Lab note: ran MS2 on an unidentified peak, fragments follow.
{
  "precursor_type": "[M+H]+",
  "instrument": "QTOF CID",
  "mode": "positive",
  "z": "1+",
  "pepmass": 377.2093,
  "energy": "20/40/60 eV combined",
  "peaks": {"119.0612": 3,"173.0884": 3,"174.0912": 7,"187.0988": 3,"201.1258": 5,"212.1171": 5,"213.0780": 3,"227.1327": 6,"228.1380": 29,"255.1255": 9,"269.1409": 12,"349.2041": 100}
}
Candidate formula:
C21H24N6O
Q: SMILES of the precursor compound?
C#CCCC1(CCC(=O)Nc2cccc(-c3nnc4n3CCCCC4)c2)N=N1
